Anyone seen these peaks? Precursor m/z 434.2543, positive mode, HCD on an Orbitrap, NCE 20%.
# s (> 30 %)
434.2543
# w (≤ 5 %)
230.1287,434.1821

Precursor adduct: [M+H]+. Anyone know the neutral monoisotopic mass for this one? 433.2478. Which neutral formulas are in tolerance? C25H31N5O2 (-1.7 ppm), C20H39F4NS2 (+2.4 ppm), C18H36FN7S2 (+2.9 ppm); 37 CHNOPSFCl formulas within 5 ppm. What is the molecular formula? C25H31N5O2. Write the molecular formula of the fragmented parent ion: C25H32N5O2+. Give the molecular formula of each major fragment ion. 230.1287 C13H16N3O+. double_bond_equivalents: 13. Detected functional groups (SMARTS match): amide, ketone, aniline nitrogen, benzene ring, piperidine, piperazine. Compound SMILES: CC(=O)c1ccc(N2CCN(C(=O)C3CCN(c4cc5c(nn4)CCC5)CC3)CC2)cc1.
